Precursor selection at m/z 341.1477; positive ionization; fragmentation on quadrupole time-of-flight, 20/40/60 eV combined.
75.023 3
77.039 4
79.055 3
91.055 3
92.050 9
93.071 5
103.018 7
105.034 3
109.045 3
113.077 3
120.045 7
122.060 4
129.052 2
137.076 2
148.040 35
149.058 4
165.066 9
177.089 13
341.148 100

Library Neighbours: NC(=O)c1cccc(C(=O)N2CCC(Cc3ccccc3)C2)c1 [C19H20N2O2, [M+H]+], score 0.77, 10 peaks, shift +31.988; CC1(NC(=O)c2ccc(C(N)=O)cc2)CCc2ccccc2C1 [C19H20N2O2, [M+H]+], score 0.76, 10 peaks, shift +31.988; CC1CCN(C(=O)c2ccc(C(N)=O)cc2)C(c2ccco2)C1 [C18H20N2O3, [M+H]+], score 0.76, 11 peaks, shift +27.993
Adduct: [M+H]+
Neutral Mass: 340.1399
Formula: C17H19F3N2O2
Fragments: 177.089 C9H12F3+, 165.066 C8H9N2O2+, 148.040 C8H6NO2+, 103.018 C7H3O+, 92.050 C6H6N+
Diagnostic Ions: 105.034 = benzoyl, 77.039 = phenyl
Smiles: NC(=O)c1cccc(C(=O)N2C3CCC2CC(CC(F)(F)F)C3)c1
